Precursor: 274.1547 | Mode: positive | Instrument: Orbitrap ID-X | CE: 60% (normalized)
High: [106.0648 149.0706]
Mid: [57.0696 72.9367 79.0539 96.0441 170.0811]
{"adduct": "[M+H]+", "formula": "C15H19N3O2", "diagnostic_ions": "57.0696 = butyl cation", "smiles": "c1(C(=O)Nc2ncccc2CC)cc(C(C)(C)C)on1"}
